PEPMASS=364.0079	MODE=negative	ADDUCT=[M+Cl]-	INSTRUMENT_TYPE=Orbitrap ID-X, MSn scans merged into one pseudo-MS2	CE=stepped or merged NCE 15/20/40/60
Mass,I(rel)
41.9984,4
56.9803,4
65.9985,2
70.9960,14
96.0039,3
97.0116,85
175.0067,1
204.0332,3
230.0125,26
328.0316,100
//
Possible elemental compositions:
C14H5F6N3 (-0.8 ppm), C15H12N3O2PS (-0.9 ppm), C16H12ClN3OS (-1.4 ppm), C9H9ClFN9S (+3.3 ppm); 44 CHNOPSFCl formulas within 5 ppm
Proposed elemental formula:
C16H12ClN3OS
What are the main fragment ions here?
328.0316 C16H11ClN3OS-; 230.0125 C11H5ClN3O-; 97.0116 C5H5S-; 96.0039 C5H4S-; 41.9984 CNO-
Loss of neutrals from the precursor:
ClH (hydrogen chloride) to 328.0316
Which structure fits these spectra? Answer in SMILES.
c1cc(-c2ncc(NC(=O)c3sccc3C)cn2)ccc1Cl
What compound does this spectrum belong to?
N-[2-(4-chlorophenyl)pyrimidin-5-yl]-3-methylthiophene-2-carboxamide
